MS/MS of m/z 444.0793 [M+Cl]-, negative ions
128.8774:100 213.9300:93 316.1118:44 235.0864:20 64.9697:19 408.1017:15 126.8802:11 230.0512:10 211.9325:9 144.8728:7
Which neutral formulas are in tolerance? C10H24FN5O7S2 (-0.5 ppm), C21H19N3O4S (+0.7 ppm), C24H15F4NO (+2.3 ppm); 94 CHNOPSFCl formulas within 5 ppm. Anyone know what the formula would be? C21H19N3O4S. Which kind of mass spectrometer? Orbitrap ID-X. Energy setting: NCE 45%.
